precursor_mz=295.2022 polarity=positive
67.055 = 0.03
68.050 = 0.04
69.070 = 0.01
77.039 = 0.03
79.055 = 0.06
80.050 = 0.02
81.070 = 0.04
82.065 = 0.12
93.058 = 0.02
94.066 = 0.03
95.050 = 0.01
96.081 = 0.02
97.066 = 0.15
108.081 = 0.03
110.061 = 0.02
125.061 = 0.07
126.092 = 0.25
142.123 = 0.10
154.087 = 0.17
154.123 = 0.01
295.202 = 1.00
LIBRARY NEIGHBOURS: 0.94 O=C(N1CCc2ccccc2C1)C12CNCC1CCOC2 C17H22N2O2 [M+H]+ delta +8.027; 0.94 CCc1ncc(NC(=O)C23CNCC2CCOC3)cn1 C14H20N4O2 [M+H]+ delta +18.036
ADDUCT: [M+H]+
FORMULA: C16H26N2O3
FRAGMENTS: 154.087 C8H12NO2+; 126.092 C7H12NO+; 97.066 C6H9O+
SMILES: O=C(N1CCOC2(CCCC2)C1)C12CNCC1CCOC2
INSTRUMENT: Bruker timsTOF Pro 2
COLLISION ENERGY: 20/40/60 eV combined
CCS: 171.1
